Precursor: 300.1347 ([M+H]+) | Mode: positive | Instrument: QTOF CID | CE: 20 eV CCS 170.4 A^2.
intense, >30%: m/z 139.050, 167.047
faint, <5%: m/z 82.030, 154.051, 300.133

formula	C16H17N3O3
fragments	167.047 C7H7N2O3+; 139.050 C6H7N2O2+; 82.030 C4H4NO+
smiles	c1cccc2c1CC(C)N2C(=O)Cn1ccc(=O)n(C)c1=O
